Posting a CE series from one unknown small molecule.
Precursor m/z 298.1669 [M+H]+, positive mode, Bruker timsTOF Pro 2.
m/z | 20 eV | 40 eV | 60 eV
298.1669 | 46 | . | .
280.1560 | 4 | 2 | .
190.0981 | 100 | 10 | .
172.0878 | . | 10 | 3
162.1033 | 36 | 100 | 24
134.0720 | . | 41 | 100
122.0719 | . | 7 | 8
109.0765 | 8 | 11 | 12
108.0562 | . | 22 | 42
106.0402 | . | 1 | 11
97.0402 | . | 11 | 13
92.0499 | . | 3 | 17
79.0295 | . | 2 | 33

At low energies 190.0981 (C10H12N3O+) dominates the spectrum; 134.0720 (C7H8N3+) does so at high energies.
fragments	190.0981 C10H12N3O+; 162.1033 C9H12N3+; 134.0720 C7H8N3+; 109.0765 C6H9N2+; 108.0562 C5H6N3+; 106.0402 C5H4N3+; 92.0499 C6H6N+; 79.0295 C4H3N2+
formula	C16H19N5O
smiles	Cc1ccc(NC(=O)C2CCCN(c3ncccn3)C2)nc1
